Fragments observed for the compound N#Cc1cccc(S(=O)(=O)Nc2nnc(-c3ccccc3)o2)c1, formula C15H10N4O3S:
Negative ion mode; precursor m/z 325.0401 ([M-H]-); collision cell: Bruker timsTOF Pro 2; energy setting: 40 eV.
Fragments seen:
MZ: 102.0352 103.9689 118.0302 142.0417 165.9966 206.0028
abundance: 98 3 8 25 36 100
label: [C7H4N-] - - [C8H4N3-] [C7H4NO2S-] [C8H4N3O2S-]
Ion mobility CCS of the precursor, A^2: 174.6
